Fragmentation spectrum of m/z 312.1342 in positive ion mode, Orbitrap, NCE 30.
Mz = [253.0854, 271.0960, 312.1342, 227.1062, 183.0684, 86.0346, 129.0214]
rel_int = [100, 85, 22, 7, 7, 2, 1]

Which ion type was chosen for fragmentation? [M+H]+. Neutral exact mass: 311.1261. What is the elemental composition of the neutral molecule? C12H18ClN7O. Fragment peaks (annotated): 253.0854 C11H14ClN4O+; 227.1062 C10H16ClN4+. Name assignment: n,n-hexamethyleneamiloride. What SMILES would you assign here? NC(N)=NC(=O)c1nc(Cl)c(N2CCCCCC2)nc1N.
